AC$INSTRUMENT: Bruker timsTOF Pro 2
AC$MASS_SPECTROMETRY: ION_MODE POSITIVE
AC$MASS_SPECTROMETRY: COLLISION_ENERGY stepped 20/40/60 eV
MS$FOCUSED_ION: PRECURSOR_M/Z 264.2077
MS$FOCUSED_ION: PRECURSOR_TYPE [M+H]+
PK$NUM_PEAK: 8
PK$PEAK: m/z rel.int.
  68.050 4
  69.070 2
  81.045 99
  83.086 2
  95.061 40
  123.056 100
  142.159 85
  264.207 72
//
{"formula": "C15H25N3O", "smiles": "CC(C)C1CCCN(C(=O)CCc2c[nH]cn2)CC1"}
